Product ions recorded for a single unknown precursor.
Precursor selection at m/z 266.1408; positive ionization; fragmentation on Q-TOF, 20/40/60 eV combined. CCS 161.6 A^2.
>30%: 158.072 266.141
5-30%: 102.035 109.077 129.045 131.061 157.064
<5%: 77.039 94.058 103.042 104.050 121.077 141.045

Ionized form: [M+H]+. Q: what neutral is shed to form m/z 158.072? C6H8N2. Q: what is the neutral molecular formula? C15H15N5. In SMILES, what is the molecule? Cn1cnc2c1CCN(c1ncnc3ccccc13)C2.
